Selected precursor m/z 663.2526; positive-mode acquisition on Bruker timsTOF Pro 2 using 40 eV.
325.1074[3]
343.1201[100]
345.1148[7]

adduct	[2M+Na]+
neutral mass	320.1307
formula	C15H20N4O2S
